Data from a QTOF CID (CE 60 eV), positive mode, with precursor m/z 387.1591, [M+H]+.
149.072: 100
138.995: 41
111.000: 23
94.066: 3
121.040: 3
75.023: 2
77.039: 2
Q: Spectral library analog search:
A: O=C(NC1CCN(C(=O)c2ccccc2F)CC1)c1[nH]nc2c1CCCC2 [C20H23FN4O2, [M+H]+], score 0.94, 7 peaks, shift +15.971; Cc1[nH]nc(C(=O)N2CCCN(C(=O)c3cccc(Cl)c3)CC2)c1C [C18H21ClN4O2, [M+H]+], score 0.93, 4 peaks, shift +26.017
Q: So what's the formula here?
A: C20H23ClN4O2
Q: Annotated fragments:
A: 149.072 C8H9N2O+, 138.995 C7H4ClO+, 121.040 C6H5N2O+, 111.000 C6H4Cl+, 94.066 C6H8N+
Q: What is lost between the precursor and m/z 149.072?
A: C12H15ClN2O
Q: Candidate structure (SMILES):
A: O=C(c1ccc(Cl)cc1)N1CCCN(C(=O)c2[nH]nc3c2CCCC3)CC1
